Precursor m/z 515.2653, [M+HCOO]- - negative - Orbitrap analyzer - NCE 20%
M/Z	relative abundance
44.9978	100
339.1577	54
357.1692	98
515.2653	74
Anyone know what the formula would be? C28H38O6. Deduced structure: CC12C=CC(=O)C=C1CCC1C2C(O)CC2(C)C1CC1OC(C3CCCCC3)OC12C(=O)CO. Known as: Desisobutyrylciclesonide.
